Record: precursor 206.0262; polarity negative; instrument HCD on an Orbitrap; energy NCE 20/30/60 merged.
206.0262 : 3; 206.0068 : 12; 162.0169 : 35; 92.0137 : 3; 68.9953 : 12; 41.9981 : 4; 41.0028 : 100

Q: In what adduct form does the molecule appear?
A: [M-H]-
Q: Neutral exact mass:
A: 207.0332
Q: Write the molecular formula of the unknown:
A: C10H6FNO3
Q: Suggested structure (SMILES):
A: o1nc(-c2ccc(F)cc2)cc1C(=O)O
